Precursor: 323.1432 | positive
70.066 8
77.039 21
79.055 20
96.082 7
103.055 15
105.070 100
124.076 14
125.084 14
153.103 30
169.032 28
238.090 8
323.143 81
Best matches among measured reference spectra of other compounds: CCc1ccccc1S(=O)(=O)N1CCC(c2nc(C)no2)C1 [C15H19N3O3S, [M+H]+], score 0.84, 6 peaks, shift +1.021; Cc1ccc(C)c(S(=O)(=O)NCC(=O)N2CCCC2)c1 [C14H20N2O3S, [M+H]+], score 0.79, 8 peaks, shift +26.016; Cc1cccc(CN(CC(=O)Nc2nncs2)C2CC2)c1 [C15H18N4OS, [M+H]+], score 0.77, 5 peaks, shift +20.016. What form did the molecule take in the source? [M+H]+. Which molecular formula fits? C16H22N2O3S. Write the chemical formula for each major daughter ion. 169.032 C8H9O2S+; 153.103 C8H13N2O+; 125.084 C7H11NO+; 124.076 C7H10NO+; 105.070 C8H9+; 103.055 C8H7+; 79.055 C6H7+; 77.039 C6H5+. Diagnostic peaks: 77.039 = phenyl; 70.066 = pyrrolinium (proline/pyrrolidine immonium). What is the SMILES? C=CCN1CCC(N(C)S(=O)(=O)c2ccc(C)c(C)c2)C1=O. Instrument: Bruker timsTOF Pro 2. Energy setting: 20/40/60 eV combined. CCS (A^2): 175.2.
